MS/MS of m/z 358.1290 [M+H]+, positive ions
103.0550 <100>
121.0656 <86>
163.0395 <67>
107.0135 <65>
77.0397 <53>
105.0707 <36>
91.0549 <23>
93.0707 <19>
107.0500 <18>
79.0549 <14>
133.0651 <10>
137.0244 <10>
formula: C19H19NO6
fragments: 163.0395 C9H7O3+, 121.0656 C8H9O+, 107.0135 C6H3O2+, 105.0707 C8H9+, 103.0550 C8H7+, 93.0707 C7H9+, 91.0549 C7H7+, 77.0397 C6H5+
smiles: O=C(O)COc1ccc(CCNC(=O)c2cccc3c2OCCO3)cc1
instrument: Bruker timsTOF Pro 2
collision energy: 60 eV
ccs: 176.7
